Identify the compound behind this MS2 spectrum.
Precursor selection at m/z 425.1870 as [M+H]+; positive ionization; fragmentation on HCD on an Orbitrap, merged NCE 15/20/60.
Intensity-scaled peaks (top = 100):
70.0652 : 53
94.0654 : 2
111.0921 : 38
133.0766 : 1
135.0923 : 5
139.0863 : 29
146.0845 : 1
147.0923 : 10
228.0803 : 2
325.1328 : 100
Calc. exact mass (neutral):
424.1780
Precursor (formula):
C19H29N4O5S+
Note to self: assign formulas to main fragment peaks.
325.1328 C14H21N4O3S+, 111.0921 C6H11N2+, 70.0652 C4H8N+
Note: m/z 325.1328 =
C14H21N4O3S+
What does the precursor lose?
C5H8O2 (C5H8O2 (Boc group as isobutene + CO2)) to 325.1328
Any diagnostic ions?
70.0652 = pyrrolinium (proline/pyrrolidine immonium)
Formula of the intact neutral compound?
C19H28N4O5S
Number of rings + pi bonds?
8
Substructures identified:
amide; aniline nitrogen; sulfonamide; carbamate; benzene ring; pyrrolidine
Deduced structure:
CN1c2ccccc2N(CCNC(=O)C2CCCN2C(=O)OC(C)(C)C)S1(=O)=O
